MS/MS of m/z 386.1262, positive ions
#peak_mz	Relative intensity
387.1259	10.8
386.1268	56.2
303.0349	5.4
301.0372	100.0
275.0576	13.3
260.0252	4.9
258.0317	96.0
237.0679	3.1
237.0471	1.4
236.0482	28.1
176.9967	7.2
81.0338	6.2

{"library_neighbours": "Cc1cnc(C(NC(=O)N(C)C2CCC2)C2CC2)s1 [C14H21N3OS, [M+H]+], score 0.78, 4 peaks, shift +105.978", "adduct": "[M+Na]+", "candidate_formulas": "C16H21N5O3S (+1.3 ppm), C12H25F3N3O2PS (+3.5 ppm), C14H23F5NO2P (-4.6 ppm), C13H23Cl2N7O (+7.9 ppm), C12H23F2NO9 (+8.0 ppm); 84 CHNOPSFCl formulas within 10 ppm", "formula": "C16H21N5O3S", "fragments": "301.0372 C11H10N4NaO3S+; 275.0576 C10H12N4NaO2S+; 258.0317 C10H9N3NaO2S+; 237.0679 C9H14N2NaO2S+; 236.0482 C10H10N3O2S+; 81.0338 C5H5O+", "smiles": "CC(Sc1nncn1Cc1ccco1)C(=O)NC(=O)NC1CCCC1", "name": "1-cyclopentyl-3-[2-({4-[(furan-2-yl)methyl]-4H-1,2,4-triazol-3-yl}sulfanyl)propanoyl]urea", "instrument": "Bruker timsTOF Pro 2", "collision_energy": "20 eV", "ccs": "194.5"}
